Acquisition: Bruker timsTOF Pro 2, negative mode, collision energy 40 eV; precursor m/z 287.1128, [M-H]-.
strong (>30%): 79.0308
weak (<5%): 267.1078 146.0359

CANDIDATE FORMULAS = C12H15F3N4O (+1.0 ppm), C13H24Cl2F2 (-7.8 ppm), C14H18F2O4 (+9.6 ppm); 29 CHNOPSFCl formulas within 10 ppm
FORMULA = C12H15F3N4O
PRECURSOR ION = C12H14F3N4O-
NEUTRAL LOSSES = FH (hydrogen fluoride) to 267.1078
SMILES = O=C(NC1CCCN(CC(F)(F)F)C1)c1cncnc1
NAME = N-[1-(2,2,2-trifluoroethyl)piperidin-3-yl]pyrimidine-5-carboxamide
